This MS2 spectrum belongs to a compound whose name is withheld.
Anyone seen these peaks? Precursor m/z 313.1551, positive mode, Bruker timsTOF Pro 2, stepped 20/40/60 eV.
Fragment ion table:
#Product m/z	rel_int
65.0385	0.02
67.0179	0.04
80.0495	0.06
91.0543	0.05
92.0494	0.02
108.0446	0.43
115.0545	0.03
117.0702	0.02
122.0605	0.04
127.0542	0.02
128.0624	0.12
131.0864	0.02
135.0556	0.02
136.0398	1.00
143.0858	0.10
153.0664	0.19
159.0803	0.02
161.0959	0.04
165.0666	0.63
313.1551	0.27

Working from [M+H]+: M = 313.1551 - 1.0073 = 312.1478 Da.
Got 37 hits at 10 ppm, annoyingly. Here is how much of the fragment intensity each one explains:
C11H20N8OS -0.8 ppm, 100%
C18H20N2O3 +1.4 ppm, 100%
C12H21N6O2P +4.7 ppm, 100%
C11H17FN8O2 +6.3 ppm, 100%
C15H24N2O3S -9.4 ppm, 100%
Equal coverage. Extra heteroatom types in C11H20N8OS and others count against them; C18H20N2O3 stands (+1.4 ppm, RDBE 10).
Consistent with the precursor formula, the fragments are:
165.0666 C8H9N2O2+, loss of C10H12O
153.0664 C7H9N2O2+, loss of C11H12O
143.0858 C11H11+, loss of C7H10N2O3
136.0398 C7H6NO2+, loss of C11H15NO
128.0624 C10H8+, loss of C8H13N2O3
108.0446 C6H6NO+, loss of C12H15NO2
80.0495 C5H6N+, loss of C13H15NO3
We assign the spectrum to 2-hydroxy-6-methyl-N-{[(2R,3S)-2-phenyloxolan-3-yl]methyl}pyridine-4-carboxamide, formula C18H20N2O3, SMILES C1CC(CNC(=O)c2cc(C)nc(O)c2)C(c2ccccc2)O1.
